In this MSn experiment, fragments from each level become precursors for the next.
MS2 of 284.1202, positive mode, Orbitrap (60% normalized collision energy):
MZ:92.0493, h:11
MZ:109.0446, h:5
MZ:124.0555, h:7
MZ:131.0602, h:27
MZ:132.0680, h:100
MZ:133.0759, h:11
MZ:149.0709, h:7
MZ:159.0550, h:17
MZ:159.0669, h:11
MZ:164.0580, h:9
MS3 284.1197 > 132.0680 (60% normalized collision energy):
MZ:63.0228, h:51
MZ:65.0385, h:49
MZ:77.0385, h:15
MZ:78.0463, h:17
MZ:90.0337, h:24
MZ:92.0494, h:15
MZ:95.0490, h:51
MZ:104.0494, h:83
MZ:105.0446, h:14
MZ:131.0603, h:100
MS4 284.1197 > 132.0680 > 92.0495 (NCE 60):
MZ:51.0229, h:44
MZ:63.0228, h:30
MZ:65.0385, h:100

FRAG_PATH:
C16H15FN3O+ -(C8H7FNO)-> C8H8N2+ -(C2H2N)-> C6H6N+
Question: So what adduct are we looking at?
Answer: [M+H]+
Question: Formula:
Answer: C16H14FN3O
Question: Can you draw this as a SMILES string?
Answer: Cc1ccc(F)cc1NC(=O)c1ccc2c(c1)ncn2C
